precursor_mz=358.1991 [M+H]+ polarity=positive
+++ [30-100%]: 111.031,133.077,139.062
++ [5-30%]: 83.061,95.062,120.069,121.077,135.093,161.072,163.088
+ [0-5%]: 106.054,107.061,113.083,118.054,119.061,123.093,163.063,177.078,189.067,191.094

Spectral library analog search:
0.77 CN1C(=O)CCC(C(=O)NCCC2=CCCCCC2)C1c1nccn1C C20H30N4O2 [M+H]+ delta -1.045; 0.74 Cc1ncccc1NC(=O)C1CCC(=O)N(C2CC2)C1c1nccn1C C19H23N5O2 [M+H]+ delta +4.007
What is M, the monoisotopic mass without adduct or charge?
357.1913
Which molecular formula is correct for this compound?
C17H23N7O2
What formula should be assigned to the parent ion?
C17H24N7O2+
Substructure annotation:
amide; lactam; imidazole
Structure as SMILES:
CCn1cnnc1NC(=O)C1CCC(=O)N(C2CC2)C1c1nccn1C
MS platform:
Bruker timsTOF Pro 2
CE:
60 eV
Collision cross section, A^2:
187.3
